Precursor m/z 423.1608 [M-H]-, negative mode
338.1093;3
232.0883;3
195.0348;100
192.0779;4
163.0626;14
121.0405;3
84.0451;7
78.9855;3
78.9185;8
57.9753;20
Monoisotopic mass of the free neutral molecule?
424.1681
Deduce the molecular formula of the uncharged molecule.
C21H24N6O2S
Molecular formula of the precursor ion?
C21H23N6O2S-
What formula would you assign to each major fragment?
338.1093 C17H16N5OS-, 195.0348 C7H7N4OS-, 84.0451 C4H6NO-
What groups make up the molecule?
amide; lactam; benzene ring; indole; pyrrolidine
What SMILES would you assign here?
O=C(NCCc1c[nH]c2ccccc12)C1CCCN1c1nnc(N2CCCC2=O)s1
Instrument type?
Orbitrap ID-X
Collision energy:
NCE 30%
